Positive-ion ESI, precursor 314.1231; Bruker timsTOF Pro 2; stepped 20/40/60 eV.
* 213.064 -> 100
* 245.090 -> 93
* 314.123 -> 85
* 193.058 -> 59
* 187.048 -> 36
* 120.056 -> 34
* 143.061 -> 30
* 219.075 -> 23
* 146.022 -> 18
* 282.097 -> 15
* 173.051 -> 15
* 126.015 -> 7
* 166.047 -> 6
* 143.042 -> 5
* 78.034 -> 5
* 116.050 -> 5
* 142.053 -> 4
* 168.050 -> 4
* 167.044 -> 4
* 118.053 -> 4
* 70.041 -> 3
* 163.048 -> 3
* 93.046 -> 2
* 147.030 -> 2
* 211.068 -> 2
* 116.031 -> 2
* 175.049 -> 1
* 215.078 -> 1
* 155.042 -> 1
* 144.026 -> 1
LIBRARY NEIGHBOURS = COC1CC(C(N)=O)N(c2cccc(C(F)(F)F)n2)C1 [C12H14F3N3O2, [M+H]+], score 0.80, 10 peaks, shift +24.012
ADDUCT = [M+H]+
FORMULA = C13H14F3N5O
GROUPS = methoxy, pyridine, pyrrolidine, trifluoromethyl
SMILES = COC1CC(c2ncn[nH]2)N(c2cccc(C(F)(F)F)n2)C1
